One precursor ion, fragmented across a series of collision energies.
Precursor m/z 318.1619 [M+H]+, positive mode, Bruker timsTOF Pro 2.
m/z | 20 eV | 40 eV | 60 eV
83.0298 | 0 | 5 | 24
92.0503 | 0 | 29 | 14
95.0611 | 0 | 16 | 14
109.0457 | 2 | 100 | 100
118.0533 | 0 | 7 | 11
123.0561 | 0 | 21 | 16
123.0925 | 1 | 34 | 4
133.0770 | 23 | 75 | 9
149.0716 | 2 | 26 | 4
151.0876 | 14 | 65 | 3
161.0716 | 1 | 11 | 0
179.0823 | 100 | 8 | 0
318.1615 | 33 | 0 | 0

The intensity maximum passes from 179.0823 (C9H11N2O2+) at low energy to 109.0457 (C7H6F+) at high energy.
fragments	179.0823 C9H11N2O2+; 109.0457 C7H6F+
formula	C17H20FN3O2
smiles	CN(Cc1cccc(F)c1)C(=O)c1cn(C)nc1C1CCOC1
name	N-[(3-fluorophenyl)methyl]-N,1-dimethyl-3-(oxolan-3-yl)-1H-pyrazole-4-carboxamide
